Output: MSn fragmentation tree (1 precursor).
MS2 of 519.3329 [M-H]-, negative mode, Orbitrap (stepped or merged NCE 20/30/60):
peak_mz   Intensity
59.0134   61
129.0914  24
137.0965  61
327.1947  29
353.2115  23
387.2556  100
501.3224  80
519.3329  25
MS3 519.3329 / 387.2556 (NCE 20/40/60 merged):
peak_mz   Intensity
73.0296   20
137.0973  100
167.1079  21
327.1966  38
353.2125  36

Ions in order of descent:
C30H47O7-, minus C6H12O3 gives C24H35O4-
1. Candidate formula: C30H48O7
2. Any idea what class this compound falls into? Lipids and lipid-like molecules / Steroids and steroid derivatives
3. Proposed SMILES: CC(C)(O)CCC(=O)C(C)(O)C1C(O)CC2(C)C3CC=C4C(CC(O)C(O)C4(C)C)C3(C)C(=O)CC12C
4. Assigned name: Cucurbitacin IIb
5. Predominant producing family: Cucurbitaceae
